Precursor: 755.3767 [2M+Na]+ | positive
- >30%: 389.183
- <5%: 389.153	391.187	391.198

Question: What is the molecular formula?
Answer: C22H26N2O3
Question: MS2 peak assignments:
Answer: 389.183 C22H26N2NaO3+
Question: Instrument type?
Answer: Bruker timsTOF Pro 2
Question: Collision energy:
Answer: 20 eV
Question: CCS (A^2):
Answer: 269.2
